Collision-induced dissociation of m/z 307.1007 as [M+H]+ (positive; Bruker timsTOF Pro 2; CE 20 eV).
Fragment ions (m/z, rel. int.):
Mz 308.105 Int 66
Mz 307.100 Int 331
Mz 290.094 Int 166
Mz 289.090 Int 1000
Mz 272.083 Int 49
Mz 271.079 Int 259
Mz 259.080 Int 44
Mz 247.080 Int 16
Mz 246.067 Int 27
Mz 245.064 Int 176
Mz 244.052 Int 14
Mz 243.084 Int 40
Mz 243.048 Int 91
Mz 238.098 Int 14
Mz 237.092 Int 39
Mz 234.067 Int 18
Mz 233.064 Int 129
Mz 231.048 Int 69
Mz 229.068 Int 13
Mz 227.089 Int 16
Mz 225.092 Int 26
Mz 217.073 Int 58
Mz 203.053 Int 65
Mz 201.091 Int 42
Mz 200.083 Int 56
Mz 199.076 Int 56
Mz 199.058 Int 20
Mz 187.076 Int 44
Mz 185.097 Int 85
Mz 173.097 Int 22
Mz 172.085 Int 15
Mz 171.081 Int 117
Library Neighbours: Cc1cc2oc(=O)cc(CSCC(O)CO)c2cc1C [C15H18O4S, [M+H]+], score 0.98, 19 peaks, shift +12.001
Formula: C16H18O4S
Smiles: O=c1cc(CSCC(O)CO)c2cc3c(cc2o1)CCC3
